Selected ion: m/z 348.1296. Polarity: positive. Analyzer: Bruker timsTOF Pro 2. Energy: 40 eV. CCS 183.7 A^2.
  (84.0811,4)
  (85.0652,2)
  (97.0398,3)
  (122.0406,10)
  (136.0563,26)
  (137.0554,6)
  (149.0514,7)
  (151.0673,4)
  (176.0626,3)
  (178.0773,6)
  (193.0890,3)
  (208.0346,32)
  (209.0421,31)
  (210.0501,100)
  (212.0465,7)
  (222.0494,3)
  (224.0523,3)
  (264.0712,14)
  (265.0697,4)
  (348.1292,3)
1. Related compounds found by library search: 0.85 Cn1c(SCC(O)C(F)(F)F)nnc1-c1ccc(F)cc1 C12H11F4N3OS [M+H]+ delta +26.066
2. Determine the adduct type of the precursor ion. [M+H]+
3. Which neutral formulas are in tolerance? C10H18ClN9O3 (+0.6 ppm), C14H21NO9 (+2.0 ppm), C16H18FN5OS (+2.1 ppm), C21H15F2N3 (-3.1 ppm), C13H22FN5OS2 (-7.7 ppm); 71 CHNOPSFCl formulas within 10 ppm
4. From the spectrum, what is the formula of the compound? C16H18FN5OS
5. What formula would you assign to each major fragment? 264.0712 C11H11FN5S+, 210.0501 C9H9FN3S+, 208.0346 C9H7FN3S+, 178.0773 C9H9FN3+, 97.0398 C4H5N2O+
6. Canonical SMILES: CCCCc1nc(CSc2nnc(-c3ccc(F)cc3)n2C)no1
7. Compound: 5-butyl-3-({[5-(4-fluorophenyl)-4-methyl-4H-1,2,4-triazol-3-yl]sulfanyl}methyl)-1,2,4-oxadiazole
